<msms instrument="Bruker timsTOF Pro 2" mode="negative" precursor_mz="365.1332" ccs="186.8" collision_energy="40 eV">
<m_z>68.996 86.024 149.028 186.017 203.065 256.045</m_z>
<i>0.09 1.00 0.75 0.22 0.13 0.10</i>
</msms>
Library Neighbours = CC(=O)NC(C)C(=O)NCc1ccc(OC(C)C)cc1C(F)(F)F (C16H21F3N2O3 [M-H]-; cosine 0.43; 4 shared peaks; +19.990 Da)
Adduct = [M+HCOO]-
Neutral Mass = 320.1348
Formula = C14H19F3N2O3
Fragments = 186.017 C8H3F3NO-, 86.024 C3H4NO2-, 68.996 CF3-
Smiles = CC(C)Oc1ccc(CNC(=O)NCCO)c(C(F)(F)F)c1
